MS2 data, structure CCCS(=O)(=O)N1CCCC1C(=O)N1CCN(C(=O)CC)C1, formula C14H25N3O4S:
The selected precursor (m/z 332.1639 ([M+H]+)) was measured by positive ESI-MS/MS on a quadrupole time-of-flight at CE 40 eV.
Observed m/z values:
above 30% of base peak | 176.075 [C7H14NO2S+]
5-30% | 70.066 [C4H8N+] 247.112 [C10H19N2O3S+]
below 5% | 112.113 [C7H14N+] 139.087 [C7H11N2O+]
CCS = 172.0
